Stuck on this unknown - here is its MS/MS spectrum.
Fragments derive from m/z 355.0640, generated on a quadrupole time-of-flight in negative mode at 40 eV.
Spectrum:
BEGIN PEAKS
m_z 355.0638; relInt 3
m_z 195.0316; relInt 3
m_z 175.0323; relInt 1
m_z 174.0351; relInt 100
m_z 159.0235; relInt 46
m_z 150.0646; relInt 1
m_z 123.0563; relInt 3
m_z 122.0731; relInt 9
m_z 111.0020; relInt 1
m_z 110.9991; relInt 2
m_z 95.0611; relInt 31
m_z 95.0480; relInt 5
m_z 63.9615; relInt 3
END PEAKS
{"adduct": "[M-H]-", "formula": "C14H17ClN4O3S", "smiles": "Cc1nc(S(=O)(=O)NCC(=O)NCc2ccc(Cl)cc2)cn1C"}
